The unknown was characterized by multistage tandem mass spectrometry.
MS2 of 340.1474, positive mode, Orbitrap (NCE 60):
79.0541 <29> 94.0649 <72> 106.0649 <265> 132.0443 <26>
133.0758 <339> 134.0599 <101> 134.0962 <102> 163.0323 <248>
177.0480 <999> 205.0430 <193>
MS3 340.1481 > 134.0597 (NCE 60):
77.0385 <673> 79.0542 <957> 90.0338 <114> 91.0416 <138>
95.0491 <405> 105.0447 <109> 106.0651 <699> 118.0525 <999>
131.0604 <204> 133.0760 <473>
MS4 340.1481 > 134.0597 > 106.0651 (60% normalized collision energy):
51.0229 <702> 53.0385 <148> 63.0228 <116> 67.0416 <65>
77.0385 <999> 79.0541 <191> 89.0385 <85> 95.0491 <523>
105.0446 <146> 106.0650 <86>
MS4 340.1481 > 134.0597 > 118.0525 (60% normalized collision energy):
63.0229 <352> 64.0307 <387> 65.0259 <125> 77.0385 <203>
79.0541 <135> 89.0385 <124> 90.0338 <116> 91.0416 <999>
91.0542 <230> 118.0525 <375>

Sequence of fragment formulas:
C19H22N3OS+ -(C11H14N2S)-> C8H8NO+ -(CO)-> C7H8N+
{"adduct": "[M+H]+", "formula": "C19H21N3OS", "smiles": "Cc1cccc2[nH]c(SCC(=O)N(c3ccccc3)C(C)C)nc12"}
